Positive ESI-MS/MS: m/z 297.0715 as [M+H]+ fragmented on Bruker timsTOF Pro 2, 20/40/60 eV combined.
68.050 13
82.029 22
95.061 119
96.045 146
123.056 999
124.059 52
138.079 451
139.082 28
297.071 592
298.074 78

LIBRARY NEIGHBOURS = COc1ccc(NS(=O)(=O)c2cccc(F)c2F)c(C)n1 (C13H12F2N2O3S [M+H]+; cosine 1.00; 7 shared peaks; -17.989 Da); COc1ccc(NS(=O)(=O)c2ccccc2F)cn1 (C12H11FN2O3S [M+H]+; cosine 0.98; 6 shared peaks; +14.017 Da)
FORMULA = C13H13FN2O3S
FRAGMENTS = 138.079 C7H10N2O+
SMILES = COc1ccc(NS(=O)(=O)c2ccc(F)cc2)c(C)n1
